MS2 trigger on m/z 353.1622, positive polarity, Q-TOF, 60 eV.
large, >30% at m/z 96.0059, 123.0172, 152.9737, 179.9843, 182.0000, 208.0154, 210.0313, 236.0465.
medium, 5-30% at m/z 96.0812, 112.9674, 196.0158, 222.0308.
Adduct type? [M+H]+. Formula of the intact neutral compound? C14H23F3N4OS. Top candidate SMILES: CCC(O)(CC)CN1CCCN(c2nnc(C(F)(F)F)s2)CC1. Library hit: 3-({4-[5-(trifluoromethyl)-1,3,4-thiadiazol-2-yl]-1,4-diazepan-1-yl}methyl)pentan-3-ol.
